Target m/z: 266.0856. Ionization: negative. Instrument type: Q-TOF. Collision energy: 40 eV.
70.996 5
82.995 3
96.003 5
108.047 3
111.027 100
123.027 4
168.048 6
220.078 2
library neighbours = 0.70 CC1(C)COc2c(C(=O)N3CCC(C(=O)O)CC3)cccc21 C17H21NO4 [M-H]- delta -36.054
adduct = [M-H]-
formula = C13H17NO3S
precursor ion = C13H16NO3S-
smiles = Cc1cc(C(=O)N2CCCCC2C(=O)O)sc1C
